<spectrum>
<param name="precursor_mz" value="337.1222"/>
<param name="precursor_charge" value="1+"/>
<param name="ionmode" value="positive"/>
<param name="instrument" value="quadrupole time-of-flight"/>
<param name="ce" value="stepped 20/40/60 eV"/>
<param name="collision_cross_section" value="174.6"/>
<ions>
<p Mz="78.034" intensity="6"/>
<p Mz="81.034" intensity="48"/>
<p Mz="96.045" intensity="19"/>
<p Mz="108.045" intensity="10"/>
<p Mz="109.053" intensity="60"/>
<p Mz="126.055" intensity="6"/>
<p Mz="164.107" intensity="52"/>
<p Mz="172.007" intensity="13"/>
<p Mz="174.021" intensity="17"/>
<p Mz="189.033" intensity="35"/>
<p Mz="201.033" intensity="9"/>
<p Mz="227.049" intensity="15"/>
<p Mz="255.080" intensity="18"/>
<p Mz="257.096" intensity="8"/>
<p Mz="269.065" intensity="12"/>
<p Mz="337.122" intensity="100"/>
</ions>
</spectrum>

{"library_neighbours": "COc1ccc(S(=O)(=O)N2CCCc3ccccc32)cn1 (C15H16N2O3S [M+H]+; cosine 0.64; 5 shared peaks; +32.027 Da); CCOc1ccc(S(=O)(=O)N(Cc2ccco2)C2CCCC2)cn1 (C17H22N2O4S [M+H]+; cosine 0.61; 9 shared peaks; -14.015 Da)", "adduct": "[M+H]+", "candidate_formulas": "C11H23F2O7P (-0.1 ppm), C10H19F3N2O7 (+1.5 ppm), C16H20N2O4S (+1.6 ppm), C12H19F2N4O3P (-4.0 ppm), C11H18F2N6O2S (-9.2 ppm); 77 CHNOPSFCl formulas within 10 ppm", "formula": "C16H20N2O4S", "rdbe": "8", "groups": "methoxy; sulfonamide; pyridine; furan", "smiles": "COc1ccc(S(=O)(=O)N(Cc2ccco2)C2CCCC2)cn1"}
